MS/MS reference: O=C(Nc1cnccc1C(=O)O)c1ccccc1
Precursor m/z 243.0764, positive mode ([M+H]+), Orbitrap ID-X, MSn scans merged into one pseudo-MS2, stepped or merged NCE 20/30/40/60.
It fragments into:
41.0386 (3%)
51.0229 (37%)
53.0384 (4%)
68.0493 (7%)
77.0384 (34%) <C6H5+>
78.0337 (18%) <C5H4N+>
95.0489 (59%)
96.0443 (64%) <C5H6NO+>
105.0333 (66%) <C7H5O+>
105.0444 (12%) <C6H5N2+>
121.0395 (20%) <C6H5N2O+>
122.0236 (2%) <C6H4NO2+>
140.0341 (8%)
199.0865 (87%) <C12H11N2O+>
243.0760 (100%) <C13H11N2O3+>
